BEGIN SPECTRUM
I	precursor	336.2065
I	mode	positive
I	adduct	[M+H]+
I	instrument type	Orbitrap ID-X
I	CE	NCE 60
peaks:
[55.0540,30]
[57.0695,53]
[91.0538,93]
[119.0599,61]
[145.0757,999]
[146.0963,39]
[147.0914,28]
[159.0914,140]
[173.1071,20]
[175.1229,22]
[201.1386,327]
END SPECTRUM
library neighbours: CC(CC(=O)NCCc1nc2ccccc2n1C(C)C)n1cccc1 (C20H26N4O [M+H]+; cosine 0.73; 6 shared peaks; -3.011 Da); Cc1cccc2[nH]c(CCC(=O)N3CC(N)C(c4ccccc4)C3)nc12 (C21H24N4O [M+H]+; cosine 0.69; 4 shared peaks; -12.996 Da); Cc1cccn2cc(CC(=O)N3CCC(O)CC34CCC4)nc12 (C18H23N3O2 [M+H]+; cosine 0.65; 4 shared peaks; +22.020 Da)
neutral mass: 335.1998
candidate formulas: C11H23F2N9O (-0.4 ppm), C13H26F5N3O (-1.1 ppm), C21H25N3O (-1.6 ppm), C13H27ClFN7 (-2.5 ppm), C15H30ClN3O3 (+4.9 ppm); 9 CHNOPSFCl formulas within 5 ppm
formula: C21H25N3O
rdbe: 11
smiles: CC(C)Cn1c(C(C)NC(=O)Cc2ccccc2)nc2ccccc21
